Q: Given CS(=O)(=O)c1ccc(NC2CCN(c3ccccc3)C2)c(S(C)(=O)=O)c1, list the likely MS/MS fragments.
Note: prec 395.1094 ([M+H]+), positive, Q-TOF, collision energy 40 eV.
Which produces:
"Product m/z","Int. %","assignment"
"77.0394","4","C6H5+"
"104.0501","13","C7H6N+"
"106.0659","2","C7H8N+"
"118.0658","4","C8H8N+"
"131.0734","2","C9H9N+"
"144.0817","8","C10H10N+"
"146.0970","100","C10H12N+"
Ion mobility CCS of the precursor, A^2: 192.2
